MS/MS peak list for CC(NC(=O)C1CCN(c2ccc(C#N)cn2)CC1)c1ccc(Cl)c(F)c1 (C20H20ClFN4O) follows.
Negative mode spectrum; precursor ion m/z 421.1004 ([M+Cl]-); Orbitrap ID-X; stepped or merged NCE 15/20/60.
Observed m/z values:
421.101: 100
385.124: 55
118.041: 52
91.030: 12
